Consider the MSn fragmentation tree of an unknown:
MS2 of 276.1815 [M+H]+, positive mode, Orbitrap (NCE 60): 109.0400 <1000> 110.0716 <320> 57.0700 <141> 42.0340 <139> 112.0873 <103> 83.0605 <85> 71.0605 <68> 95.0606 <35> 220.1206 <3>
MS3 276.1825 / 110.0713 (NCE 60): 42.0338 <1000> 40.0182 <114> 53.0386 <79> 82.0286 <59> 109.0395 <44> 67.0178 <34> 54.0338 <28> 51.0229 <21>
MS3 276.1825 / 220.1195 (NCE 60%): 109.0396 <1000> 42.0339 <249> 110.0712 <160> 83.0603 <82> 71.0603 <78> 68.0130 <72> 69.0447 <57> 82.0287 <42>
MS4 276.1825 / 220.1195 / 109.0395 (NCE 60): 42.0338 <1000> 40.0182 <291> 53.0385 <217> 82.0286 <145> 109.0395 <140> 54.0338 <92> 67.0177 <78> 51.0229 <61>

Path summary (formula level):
C14H22N5O+, minus C9H14N2O gives C5H8N3+
C14H22N5O+, minus C4H8 gives C10H14N5O+, minus C5H9N3 gives C5H5N2O+
Formula: C14H21N5O
Smiles: n1(CC(C)C)ncc(C(=O)N(C)c2cnn(C)c2)c1C
